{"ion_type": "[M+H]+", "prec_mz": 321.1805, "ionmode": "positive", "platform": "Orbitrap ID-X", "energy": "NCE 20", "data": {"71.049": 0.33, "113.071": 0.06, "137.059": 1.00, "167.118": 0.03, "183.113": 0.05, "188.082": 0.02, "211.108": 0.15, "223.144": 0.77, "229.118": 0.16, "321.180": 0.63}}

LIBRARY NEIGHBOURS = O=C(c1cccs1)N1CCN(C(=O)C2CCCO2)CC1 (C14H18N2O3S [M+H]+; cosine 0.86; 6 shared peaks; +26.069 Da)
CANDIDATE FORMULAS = C17H24N2O4 (-1.2 ppm), C12H25ClN6O2 (+1.5 ppm), C12H24F4N2O3 (+2.9 ppm), C10H24N8O2S (-3.3 ppm), C17H27ClF2O (+4.3 ppm); 14 CHNOPSFCl formulas within 5 ppm
FORMULA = C17H24N2O4
SMILES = CC(C)c1ccoc1C(=O)N1CCN(C(=O)C2CCCO2)CC1
